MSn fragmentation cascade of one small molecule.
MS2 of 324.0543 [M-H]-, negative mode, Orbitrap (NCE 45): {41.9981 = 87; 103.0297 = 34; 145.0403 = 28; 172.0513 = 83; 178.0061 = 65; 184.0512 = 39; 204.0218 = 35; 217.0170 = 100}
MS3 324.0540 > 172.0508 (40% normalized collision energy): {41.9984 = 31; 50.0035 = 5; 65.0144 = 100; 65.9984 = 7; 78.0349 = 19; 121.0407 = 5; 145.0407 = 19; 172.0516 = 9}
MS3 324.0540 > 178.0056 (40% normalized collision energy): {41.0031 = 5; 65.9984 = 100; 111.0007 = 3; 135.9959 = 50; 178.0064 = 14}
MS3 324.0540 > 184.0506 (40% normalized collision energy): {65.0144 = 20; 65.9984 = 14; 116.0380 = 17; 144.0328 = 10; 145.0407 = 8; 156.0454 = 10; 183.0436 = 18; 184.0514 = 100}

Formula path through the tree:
C17H11ClN3O2- -(C7H5ClO)-> C10H6N3O-
- Molecular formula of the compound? C17H12ClN3O2
- What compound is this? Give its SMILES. O=C(NN=Cc1ccc(-c2ccc(Cl)cc2)o1)c1cccnc1
